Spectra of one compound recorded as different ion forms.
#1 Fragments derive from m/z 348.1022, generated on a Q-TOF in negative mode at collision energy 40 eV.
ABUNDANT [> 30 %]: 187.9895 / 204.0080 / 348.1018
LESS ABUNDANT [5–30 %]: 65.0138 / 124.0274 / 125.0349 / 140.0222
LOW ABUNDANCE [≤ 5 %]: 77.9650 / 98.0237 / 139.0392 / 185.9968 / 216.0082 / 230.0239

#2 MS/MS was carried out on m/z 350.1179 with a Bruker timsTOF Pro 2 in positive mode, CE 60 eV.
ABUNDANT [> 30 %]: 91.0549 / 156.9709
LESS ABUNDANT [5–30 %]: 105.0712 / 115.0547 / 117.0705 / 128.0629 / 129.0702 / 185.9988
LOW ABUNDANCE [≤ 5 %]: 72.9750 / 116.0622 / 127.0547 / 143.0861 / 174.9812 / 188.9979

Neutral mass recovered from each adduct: 349.1095 from 348.1022 as [M-H]-; 349.1106 from 350.1179 as [M+H]+.
{"formula": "C16H19N3O4S", "fragments": "from the [M-H]- precursor, 204.0080 C5H6N3O4S-; 187.9895 C5H4N2O4S-; 125.0349 C5H5N2O2-; 124.0274 C5H4N2O2-; 65.0138 C3HN2-", "name": "methyl 5-[(3-phenylpiperidin-1-yl)sulfonyl]-1H-pyrazole-3-carboxylate", "smiles": "COC(=O)c1cc(S(=O)(=O)N2CCCC(c3ccccc3)C2)[nH]n1"}
